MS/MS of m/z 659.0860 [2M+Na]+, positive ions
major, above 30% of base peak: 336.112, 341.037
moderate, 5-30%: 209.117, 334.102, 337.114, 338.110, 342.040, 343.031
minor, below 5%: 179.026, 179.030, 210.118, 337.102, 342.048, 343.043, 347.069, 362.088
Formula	C15H11FN2O3S
Fragments	341.037 C15H11FN2NaO3S+
Groups	ester, benzene ring, thiophene, pyrimidine, aryl fluoride
Smiles	O=C(OCCn1cnc2ccsc2c1=O)c1ccc(F)cc1
Instrument	Bruker timsTOF Pro 2
Collision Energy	40 eV
Ccs	242.9
